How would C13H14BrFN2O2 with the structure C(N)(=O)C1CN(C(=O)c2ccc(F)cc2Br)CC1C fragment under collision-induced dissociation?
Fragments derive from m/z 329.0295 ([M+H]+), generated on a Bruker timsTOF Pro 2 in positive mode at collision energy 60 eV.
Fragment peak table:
Product m/z,height,label
94.0223,24,C6H3F+
112.0325,2,
152.9340,4,C6H2Br+
172.9401,100,C6H3BrF+
200.9385,63,
Collision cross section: 160.1
